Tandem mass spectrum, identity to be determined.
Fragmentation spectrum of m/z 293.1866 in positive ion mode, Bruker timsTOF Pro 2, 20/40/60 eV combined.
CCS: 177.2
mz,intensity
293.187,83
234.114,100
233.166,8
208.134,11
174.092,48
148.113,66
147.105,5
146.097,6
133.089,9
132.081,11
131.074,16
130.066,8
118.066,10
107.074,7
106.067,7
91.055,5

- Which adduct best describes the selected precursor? [M+H]+
- What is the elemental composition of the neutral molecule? C16H24N2O3
- Give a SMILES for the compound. CCC(Nc1ccc(C(=O)NC(C)C)c(C)c1)C(=O)OC
